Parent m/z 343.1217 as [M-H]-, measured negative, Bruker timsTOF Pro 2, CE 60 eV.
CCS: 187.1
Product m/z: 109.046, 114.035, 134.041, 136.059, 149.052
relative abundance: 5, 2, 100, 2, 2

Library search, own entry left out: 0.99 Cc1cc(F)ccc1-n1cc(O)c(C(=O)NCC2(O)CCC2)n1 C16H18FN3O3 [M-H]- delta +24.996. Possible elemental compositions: C17H17FN4O3 (+1.5 ppm), C9H21FN6O5S (+3.4 ppm), C12H18ClFN8O (+4.0 ppm), C10H14F2N10O2 (+6.0 ppm), C25H16N2 (-6.9 ppm); 73 CHNOPSFCl formulas within 10 ppm. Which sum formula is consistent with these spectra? C17H17FN4O3. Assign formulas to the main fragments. 109.046 C7H6F-. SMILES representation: Cc1cc(F)ccc1-n1cc(O)c(C(=O)NCc2c(C)noc2C)n1.
